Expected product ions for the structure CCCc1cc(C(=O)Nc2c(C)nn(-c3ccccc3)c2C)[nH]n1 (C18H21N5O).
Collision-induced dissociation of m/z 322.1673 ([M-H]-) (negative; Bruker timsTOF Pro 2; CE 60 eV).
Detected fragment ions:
strong (>30%): 80.038 81.045 93.045 109.076
medium (5-30%): 65.014 92.050 102.035 107.052 116.052 118.068 134.073 141.047
